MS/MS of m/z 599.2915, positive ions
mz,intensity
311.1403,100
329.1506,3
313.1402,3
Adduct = [2M+Na]+
Formula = C13H24N2O3S
Fragments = 311.1403 C13H24N2NaO3S+
Instrument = Bruker timsTOF Pro 2
Collision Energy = stepped 20/40/60 eV
Ccs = 248.6
